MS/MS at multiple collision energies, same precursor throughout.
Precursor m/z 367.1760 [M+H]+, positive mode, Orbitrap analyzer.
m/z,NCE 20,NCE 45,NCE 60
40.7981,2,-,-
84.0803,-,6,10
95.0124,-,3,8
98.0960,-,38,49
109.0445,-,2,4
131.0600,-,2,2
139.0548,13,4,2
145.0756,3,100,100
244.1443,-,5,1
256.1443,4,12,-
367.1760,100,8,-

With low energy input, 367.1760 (C20H23N4O3+) is the prominent product ion; with high energy input, 145.0756 (C9H9N2+) is.
1. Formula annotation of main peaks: 256.1443 C15H18N3O+; 145.0756 C9H9N2+; 98.0960 C6H12N+
2. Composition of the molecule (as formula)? C20H22N4O3
3. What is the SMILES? O=C(Cn1c(CNC(=O)c2ccco2)nc2ccccc21)N1CCCCC1
